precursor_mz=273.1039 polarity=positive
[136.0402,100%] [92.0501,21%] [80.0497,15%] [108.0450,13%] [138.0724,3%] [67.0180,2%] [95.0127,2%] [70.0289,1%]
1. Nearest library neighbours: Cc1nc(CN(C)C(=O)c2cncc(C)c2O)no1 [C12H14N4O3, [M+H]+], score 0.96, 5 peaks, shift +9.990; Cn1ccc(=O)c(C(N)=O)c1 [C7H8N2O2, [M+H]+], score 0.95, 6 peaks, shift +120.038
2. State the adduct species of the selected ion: [M+H]+
3. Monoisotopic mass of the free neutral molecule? 272.0961
4. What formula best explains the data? C15H13FN2O2
5. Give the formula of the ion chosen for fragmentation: C15H14FN2O2+
6. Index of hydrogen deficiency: 10
7. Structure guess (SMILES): Cc1cc(=O)c(C(=O)N2CCc3ccc(F)cc32)c[nH]1
8. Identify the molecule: 5-(6-fluoro-2,3-dihydro-1H-indole-1-carbonyl)-2-methyl-1,4-dihydropyridin-4-one
9. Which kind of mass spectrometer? Bruker timsTOF Pro 2
10. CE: 40 eV
11. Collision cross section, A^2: 159.7
